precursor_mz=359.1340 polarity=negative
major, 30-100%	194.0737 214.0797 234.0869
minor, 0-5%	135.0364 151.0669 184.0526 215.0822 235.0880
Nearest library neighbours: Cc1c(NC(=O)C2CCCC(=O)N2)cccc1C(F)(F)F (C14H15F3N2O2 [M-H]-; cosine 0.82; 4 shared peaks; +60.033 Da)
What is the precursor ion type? [M+HCOO]-
Formulas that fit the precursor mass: C16H21ClF2N2 (-1.1 ppm), C14H17F3N4O (+1.1 ppm), C13H21F3O5 (+5.4 ppm), C16H18N4O3 (-6.7 ppm), C14H23ClN4S (+8.3 ppm); 43 CHNOPSFCl formulas within 10 ppm
From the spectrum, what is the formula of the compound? C14H17F3N4O
Output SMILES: Cc1nn(CC(F)(F)F)c(C)c1CC(=O)NCc1ccc[nH]1
MS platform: Bruker timsTOF Pro 2
Which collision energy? 40 eV
CCS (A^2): 176.1
